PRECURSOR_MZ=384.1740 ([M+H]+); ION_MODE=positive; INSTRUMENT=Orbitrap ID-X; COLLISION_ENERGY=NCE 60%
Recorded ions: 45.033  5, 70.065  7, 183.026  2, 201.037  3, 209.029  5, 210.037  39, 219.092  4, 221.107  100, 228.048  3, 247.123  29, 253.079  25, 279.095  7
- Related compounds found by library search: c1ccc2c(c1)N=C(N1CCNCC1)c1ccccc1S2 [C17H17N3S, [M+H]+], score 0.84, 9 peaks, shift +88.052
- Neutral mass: 383.1667
- Formulas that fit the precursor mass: C21H25N3O2S (-0.1 ppm), C12H25F4N3O6 (-3.2 ppm), C19H30NO3PS (-4.4 ppm); 42 CHNOPSFCl formulas within 5 ppm
- what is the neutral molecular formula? C21H25N3O2S
- Fragment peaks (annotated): 253.079 C15H13N2S+; 247.123 C17H15N2+; 221.107 C15H13N2+; 210.037 C13H8NS+; 70.065 C4H8N+
- Anyone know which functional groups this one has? alcohol; tertiary amine; benzene ring; piperazine
- Title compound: quetiapine
- What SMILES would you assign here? OCCOCCN1CCN(C2=Nc3ccccc3Sc3ccccc32)CC1
